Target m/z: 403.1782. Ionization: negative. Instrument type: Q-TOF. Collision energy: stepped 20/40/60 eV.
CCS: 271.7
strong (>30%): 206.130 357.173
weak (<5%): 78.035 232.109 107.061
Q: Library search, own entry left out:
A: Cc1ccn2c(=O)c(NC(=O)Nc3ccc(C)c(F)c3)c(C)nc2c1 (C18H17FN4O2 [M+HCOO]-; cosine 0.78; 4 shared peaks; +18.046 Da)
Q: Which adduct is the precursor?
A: [M+HCOO]-
Q: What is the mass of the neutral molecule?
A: 358.1805
Q: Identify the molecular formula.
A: C19H23FN4O2
Q: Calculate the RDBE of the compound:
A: 10
Q: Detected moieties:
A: amide, urea, benzene ring, pyridine, aryl fluoride
Q: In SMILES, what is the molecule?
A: c1ccncc1CNC(=O)C(CCC)NC(=O)NCc1ccc(F)cc1
